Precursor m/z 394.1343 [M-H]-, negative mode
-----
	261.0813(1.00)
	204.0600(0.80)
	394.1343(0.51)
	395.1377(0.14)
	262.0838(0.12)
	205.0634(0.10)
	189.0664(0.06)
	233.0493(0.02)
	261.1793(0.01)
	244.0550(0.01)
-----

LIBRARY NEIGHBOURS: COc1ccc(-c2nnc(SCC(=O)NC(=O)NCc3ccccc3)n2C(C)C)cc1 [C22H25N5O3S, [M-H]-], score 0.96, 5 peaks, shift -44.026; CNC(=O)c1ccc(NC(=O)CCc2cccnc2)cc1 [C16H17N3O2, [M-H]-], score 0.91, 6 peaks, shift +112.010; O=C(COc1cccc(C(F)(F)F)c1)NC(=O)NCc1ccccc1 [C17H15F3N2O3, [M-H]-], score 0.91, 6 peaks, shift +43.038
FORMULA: C20H21N5O2S
GROUPS: amide; imide; urea; thioether; benzene ring
SMILES: CCn1c(SCC(=O)NC(=O)NCc2ccccc2)nnc1-c1ccccc1
INSTRUMENT: Bruker timsTOF Pro 2
COLLISION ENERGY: 20 eV
CCS: 194.6
